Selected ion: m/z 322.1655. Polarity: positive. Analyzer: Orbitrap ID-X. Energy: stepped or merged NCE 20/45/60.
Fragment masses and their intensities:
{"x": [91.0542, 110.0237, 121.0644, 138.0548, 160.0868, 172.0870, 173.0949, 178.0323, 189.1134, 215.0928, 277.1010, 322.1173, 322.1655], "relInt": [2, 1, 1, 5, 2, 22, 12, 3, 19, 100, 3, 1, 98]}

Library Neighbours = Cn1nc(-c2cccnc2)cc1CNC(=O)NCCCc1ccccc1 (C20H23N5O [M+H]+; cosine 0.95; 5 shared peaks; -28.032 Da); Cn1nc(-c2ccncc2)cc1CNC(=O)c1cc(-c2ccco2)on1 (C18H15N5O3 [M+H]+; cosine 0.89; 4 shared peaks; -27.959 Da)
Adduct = [M+H]+
Formula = C18H19N5O
Fragments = 215.0928 C11H11N4O+; 189.1134 C10H13N4+; 172.0870 C10H10N3+
Smiles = Cc1ccccc1NC(=O)NCc1cc(-c2ccncc2)nn1C
